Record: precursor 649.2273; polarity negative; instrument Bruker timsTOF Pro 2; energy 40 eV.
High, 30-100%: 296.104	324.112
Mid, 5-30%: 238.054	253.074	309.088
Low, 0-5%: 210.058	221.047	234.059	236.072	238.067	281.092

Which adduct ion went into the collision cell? [2M-H]-. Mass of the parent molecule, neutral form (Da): 325.1175. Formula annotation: C16H15N5O3. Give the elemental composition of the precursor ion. C32H29N10O6-. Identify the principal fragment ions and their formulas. 324.112 C16H14N5O3-, 236.072 C15H10NO2-. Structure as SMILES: COc1cccc(C(=O)Nc2cccc(-c3nnn[nH]3)c2)c1OC.
